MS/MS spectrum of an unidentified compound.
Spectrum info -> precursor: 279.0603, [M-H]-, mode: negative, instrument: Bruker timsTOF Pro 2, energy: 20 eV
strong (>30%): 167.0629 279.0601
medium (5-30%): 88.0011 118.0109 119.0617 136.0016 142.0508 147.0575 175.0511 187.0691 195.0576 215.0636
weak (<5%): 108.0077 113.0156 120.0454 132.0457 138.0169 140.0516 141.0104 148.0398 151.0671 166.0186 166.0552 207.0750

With [M-H]- as the ion type, we get M = 279.0603 + 1.0073 = 280.0676.
Accurate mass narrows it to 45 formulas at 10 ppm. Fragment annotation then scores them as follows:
C10H11F3N2O4 +1.7 ppm, 98%
C5H15ClF2N6OS -3.2 ppm, 95%
C13H10F2N2O3 +5.8 ppm, 93%
C10H14F2N2O3S -6.2 ppm, 98%
C8H8F4N6O -7.1 ppm, 91%
Tied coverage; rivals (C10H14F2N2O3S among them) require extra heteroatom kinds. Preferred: C10H11F3N2O4, +1.7 ppm, RDBE 5.
Main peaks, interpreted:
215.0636 C9H9F2N2O2-, loss of CHFO2
195.0576 C9H8FN2O2-, loss of CH2F2O2
187.0691 C8H9F2N2O-, loss of C2HFO3
142.0508 C6H8NO3-, loss of C4H2F3NO
136.0016 C4HF3NO-, loss of C6H9NO3
119.0617 C7H7N2-, loss of C3H3F3O4
118.0109 C4H2F2NO-, loss of C6H8FNO3
Candidate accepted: CCCC(NC(=O)c1ncoc1C(F)(F)F)C(=O)O, C10H11F3N2O4.
